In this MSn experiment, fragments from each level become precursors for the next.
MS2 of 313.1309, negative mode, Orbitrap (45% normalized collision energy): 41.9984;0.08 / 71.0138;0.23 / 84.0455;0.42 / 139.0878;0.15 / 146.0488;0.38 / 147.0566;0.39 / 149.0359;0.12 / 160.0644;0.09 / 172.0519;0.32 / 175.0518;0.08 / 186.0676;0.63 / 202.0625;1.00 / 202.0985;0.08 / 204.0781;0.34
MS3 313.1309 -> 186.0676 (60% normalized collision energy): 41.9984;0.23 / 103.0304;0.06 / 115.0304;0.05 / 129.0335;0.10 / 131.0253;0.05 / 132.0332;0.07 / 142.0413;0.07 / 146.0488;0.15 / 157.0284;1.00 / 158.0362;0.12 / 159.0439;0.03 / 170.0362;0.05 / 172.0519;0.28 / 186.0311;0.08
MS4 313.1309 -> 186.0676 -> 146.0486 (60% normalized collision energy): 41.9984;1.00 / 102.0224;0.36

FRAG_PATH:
C16H17N4O3- -(C6H9NO2)-> C10H8N3O- -(C2H2N)-> C8H6N2O-
Q: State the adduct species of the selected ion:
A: [M-H]-
Q: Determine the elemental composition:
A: C16H18N4O3
Q: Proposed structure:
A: CCc1nocc1CN(C)C(=O)c1ccc2[nH]c(=O)n(C)c2c1
